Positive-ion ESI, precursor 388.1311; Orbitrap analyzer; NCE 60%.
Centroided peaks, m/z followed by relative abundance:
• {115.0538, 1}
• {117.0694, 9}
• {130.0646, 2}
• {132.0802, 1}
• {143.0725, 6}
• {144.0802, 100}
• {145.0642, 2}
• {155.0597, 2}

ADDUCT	[M+H]+
FORMULA	C19H21N3O4S
SMILES	COc1ccc(S(=O)(=O)NCCc2c[nH]c3ccccc23)cc1NC(C)=O
